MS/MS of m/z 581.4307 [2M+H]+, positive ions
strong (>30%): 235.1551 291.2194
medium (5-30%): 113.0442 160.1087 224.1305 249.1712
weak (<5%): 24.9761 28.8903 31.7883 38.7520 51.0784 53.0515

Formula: C16H26N4O
What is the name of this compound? 1-(1-tert-butyl-1H-1,2,4-triazole-3-carbonyl)-1-azaspiro[4.5]decane
Please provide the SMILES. C1CCC2(CC1)CCCN2C(=O)c1ncn(C(C)(C)C)n1
Which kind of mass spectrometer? Bruker timsTOF Pro 2
CE: stepped 20/40/60 eV
CCS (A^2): 250.9
